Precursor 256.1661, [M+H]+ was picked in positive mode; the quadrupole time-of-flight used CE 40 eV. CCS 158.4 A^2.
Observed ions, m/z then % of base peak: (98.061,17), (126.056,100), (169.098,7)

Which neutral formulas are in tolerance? C12H21N3O3 (+2.1 ppm), C9H22FN3O4 (-2.4 ppm), C10H23F2N3S (+2.9 ppm), C12H21F4N (-8.6 ppm); 7 CHNOPSFCl formulas within 10 ppm. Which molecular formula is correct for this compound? C12H21N3O3. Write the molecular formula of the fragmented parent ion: C12H22N3O3+. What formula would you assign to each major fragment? 169.098 C8H13N2O2+, 126.056 C6H8NO2+, 98.061 C5H8NO+. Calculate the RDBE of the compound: 4. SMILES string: N(C(=O)CN(C)CCN1C(=O)CCC1=O)C(C)C.
